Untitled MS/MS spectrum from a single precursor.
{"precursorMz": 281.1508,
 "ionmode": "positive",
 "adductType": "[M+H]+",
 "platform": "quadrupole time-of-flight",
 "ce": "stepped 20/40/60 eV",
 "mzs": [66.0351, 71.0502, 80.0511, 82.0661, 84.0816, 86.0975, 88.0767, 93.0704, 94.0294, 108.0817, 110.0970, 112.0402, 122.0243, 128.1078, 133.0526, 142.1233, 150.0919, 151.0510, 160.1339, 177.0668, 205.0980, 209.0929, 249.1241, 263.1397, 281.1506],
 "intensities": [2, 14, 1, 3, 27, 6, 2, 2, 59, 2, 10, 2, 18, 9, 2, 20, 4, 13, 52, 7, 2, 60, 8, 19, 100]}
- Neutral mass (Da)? 280.1423
- What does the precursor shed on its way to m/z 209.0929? C4H8O
- Deduce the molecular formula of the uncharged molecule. C14H20N2O4
- Determine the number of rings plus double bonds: 6
- Candidate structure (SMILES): COCC1CN(C(=O)c2ncccc2O)CC(C)(C)O1
